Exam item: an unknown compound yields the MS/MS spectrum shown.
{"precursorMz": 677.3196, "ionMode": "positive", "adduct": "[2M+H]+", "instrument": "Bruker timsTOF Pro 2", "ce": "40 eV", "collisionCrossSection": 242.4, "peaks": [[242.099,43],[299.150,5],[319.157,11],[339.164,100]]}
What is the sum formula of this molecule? C16H20F2N4O2. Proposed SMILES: Cc1nnc(CN2CCOC(c3cccc(OC(F)F)c3)C2)n1C.
